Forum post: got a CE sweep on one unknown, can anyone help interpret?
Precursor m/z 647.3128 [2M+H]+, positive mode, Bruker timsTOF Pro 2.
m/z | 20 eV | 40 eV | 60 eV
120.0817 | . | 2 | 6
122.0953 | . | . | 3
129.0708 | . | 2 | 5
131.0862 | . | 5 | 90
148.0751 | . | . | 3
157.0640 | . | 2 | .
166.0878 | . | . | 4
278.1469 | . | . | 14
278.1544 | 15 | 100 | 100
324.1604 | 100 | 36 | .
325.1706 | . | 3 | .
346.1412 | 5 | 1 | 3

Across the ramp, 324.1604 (C20H22NO3+) is the base peak at the low end and 278.1544 (C19H20NO+) at the high end.
fragments	324.1604 C20H22NO3+, 278.1544 C19H20NO+, 131.0862 C10H11+
formula	C20H21NO3
smiles	C1Cc2ccc(CC(=O)Nc3cccc(C(C)C(=O)O)c3)cc2C1
